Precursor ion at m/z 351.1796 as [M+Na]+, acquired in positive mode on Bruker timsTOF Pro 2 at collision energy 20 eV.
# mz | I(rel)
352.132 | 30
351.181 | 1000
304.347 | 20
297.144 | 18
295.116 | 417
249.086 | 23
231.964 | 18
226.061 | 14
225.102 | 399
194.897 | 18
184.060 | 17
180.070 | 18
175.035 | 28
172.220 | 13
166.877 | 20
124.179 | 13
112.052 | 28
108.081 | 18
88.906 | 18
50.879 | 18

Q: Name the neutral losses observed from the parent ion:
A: C4H8 (butene) to 295.116
Q: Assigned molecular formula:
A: C18H24N4O2
Q: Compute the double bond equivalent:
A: 9
Q: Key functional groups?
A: lactam, aniline nitrogen, benzene ring
Q: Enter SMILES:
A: CC(Nc1cccc(N2CCCC2=O)c1)c1nc(C(C)(C)C)no1
Q: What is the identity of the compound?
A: 1-(3-{[1-(3-tert-butyl-1,2,4-oxadiazol-5-yl)ethyl]amino}phenyl)pyrrolidin-2-one
